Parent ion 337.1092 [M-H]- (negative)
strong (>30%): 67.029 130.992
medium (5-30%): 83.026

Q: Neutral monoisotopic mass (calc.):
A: 338.1161
Q: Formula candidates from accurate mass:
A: C13H18N6O3S (+1.1 ppm), C9H21ClF2N4O5 (-1.1 ppm), C18H15FN4O2 (-4.2 ppm), C13H23FN2O3S2 (+9.1 ppm); 74 CHNOPSFCl formulas within 10 ppm
Q: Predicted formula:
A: C13H18N6O3S
Q: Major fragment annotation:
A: 130.992 C3H3N2O2S-; 67.029 C3H3N2-
Q: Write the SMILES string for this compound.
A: Cc1cc(N2CCCC(NS(=O)(=O)c3c[nH]cn3)C2=O)n(C)n1
Q: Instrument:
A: Bruker timsTOF Pro 2
Q: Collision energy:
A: 40 eV
Q: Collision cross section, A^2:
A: 184.3
